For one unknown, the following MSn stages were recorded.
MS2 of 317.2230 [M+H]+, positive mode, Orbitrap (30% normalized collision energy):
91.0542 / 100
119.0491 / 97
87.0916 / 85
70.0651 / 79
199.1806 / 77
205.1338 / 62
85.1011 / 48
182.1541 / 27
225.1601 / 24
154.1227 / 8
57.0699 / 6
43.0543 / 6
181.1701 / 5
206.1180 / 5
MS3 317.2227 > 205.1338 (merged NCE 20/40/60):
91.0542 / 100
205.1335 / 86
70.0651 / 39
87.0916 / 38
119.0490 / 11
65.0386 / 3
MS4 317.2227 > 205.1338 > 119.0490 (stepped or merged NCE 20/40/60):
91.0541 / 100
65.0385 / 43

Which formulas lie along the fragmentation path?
C19H29N2O2+ -(C7H12O)-> C12H17N2O+ -(C4H10N2)-> C8H7O+
formula	C19H28N2O2
smiles	CC(C)CC(C)C(=O)NC1CCN(C(=O)C2C=CC=CC=C2)C1
